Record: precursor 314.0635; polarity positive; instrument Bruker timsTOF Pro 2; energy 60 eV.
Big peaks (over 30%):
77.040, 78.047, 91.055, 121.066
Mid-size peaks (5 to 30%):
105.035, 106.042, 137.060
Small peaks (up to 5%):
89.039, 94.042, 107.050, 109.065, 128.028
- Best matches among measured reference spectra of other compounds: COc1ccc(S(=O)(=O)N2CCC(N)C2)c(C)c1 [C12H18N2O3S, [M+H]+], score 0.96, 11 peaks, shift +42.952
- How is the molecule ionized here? [M+H]+
- Formula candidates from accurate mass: C12H15N3O3S2 (+2.4 ppm), C15H11F4NS (+4.4 ppm), C12H15F4NS2 (-6.3 ppm); 63 CHNOPSFCl formulas within 10 ppm
- Formula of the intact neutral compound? C12H15N3O3S2
- What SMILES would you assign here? CCc1nnc(NS(=O)(=O)c2ccc(OC)cc2C)s1
